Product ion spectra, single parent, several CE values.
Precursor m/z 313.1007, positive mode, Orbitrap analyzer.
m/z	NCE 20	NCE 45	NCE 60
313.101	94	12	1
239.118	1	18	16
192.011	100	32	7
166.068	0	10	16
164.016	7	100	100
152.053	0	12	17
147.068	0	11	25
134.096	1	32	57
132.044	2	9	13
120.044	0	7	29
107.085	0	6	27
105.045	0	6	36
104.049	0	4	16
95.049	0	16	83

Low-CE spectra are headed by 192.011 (C9H6NO2S+); high-CE spectra are headed by 164.016 (C8H6NOS+).
Adduct: [M+H]+
Fragments: 192.011 C9H6NO2S+; 166.068 C9H12NS+; 164.016 C8H6NOS+; 152.053 C8H10NS+; 147.068 C9H9NO+; 134.096 C9H12N+; 132.044 C8H6NO+; 120.044 C7H6NO+
Formula: C17H16N2O2S
Smiles: Cc1cc(C)cc(NC(=O)CSc2nc3ccccc3o2)c1
